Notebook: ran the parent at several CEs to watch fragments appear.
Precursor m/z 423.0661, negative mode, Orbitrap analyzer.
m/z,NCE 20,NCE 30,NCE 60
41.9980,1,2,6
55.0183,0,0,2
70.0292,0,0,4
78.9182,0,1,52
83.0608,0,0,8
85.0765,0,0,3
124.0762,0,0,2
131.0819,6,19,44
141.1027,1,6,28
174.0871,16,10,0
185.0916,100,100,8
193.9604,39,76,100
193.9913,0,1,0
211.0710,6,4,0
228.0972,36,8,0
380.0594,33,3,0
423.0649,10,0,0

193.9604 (C8H5BrN-) becomes the base peak at high energy, while 185.0916 (C8H13N2O3-) holds that role at low energy.
In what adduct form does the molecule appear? [M-H]-
Identify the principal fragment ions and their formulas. 380.0594 C16H19BrN3O3-; 228.0972 C9H14N3O4-; 193.9604 C8H5BrN-; 185.0916 C8H13N2O3-; 174.0871 C6H12N3O3-; 141.1027 C7H13N2O-; 131.0819 C5H11N2O2-; 78.9182 Br-
Molecular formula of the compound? C17H21BrN4O4
Structure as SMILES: NC(=O)NCCCC(NC(=O)CCn1ccc2c(Br)cccc21)C(=O)O
Structure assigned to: EiM08-12025
